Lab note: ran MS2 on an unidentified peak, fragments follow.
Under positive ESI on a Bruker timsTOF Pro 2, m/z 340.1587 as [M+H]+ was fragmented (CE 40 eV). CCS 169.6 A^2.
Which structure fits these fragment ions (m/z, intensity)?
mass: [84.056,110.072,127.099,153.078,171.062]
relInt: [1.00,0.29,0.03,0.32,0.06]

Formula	C15H19F2N5O2
Smiles	c1ccc(CNC(=O)NC(C)c2nncn2C)cc1OCC(F)F
Name	1-{[3-(2,2-difluoroethoxy)phenyl]methyl}-3-[1-(4-methyl-4H-1,2,4-triazol-3-yl)ethyl]urea
